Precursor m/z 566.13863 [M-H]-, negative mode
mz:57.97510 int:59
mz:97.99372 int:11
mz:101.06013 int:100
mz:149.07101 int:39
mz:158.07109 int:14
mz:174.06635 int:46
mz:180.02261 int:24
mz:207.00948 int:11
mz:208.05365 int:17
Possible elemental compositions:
C23H29N5O8S2 (+0.3 ppm), C21H28F6NO8P (+0.4 ppm), C22H33ClF2N5O2PS2 (-1.9 ppm), C32H18F5N5 (-4.1 ppm), C16H34N5O11PS2 (+4.4 ppm); 326 CHNOPSFCl formulas within 5 ppm
Formula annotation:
C23H29N5O8S2
Which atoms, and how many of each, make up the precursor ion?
C23H28N5O8S2-
Structure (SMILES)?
C1(NC(=O)C(=CCC)c2csc(N)n2)C(=O)N2C(C(=O)OCOC(=O)C(C)(C)C)=C(COC(N)=O)CSC12
Name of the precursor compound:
Cefcapene pivoxil
MS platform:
Orbitrap ID-X
Which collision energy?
NCE 60%
